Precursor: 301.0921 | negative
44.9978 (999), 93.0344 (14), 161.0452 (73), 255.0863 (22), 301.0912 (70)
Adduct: [M+HCOO]-
Neutral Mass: 256.0947
Formula: C12H16O6
Precursor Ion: C13H17O8-
Fragments: 161.0452 C6H9O5-, 44.9978 CHO2-
Name: Phenyl beta-D-glucopyranoside
Smiles: OC1C(Oc2ccccc2)OC(CO)C(O)C1O
Main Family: Orchidaceae
Instrument: Orbitrap ID-X
Collision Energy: 15% (normalized)
